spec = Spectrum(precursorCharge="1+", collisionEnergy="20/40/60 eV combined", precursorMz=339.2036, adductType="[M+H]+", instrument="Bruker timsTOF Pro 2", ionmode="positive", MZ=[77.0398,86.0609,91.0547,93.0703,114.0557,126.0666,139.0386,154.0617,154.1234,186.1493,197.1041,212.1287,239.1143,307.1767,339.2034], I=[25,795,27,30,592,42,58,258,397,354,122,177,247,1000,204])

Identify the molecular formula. C16H26N4O4. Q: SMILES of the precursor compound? COc1nn(C)cc1NC(=O)N1CCOCC1C1CCCC1OC.
